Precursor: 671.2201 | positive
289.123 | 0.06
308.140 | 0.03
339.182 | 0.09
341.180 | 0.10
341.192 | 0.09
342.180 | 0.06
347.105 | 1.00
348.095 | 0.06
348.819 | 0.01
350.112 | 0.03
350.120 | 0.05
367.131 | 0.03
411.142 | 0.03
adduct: [2M+Na]+
formula: C15H20N2O4S
instrument: Bruker timsTOF Pro 2
collision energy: stepped 20/40/60 eV
ccs: 238.6
